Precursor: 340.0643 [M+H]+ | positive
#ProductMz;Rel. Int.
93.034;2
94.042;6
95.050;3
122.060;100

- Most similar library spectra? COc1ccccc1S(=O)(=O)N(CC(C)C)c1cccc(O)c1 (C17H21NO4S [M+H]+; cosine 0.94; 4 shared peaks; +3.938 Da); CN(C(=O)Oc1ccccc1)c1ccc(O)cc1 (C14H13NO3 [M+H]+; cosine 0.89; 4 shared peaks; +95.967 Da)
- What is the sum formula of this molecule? C15H14FNO5S
- Main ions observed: 122.060 C7H8NO+; 95.050 C6H7O+; 94.042 C6H6O+
- Groups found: carboxylic acid, phenol, aniline nitrogen, sulfonamide, benzene ring, aryl fluoride
- What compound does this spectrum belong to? 3-[ethyl(3-hydroxyphenyl)sulfamoyl]-5-fluorobenzoic acid
- Which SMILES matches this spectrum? c1(O)cccc(N(CC)S(=O)(=O)c2cc(F)cc(C(=O)O)c2)c1
- Instrument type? Bruker timsTOF Pro 2
- Collision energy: 60 eV
- CCS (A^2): 170.9
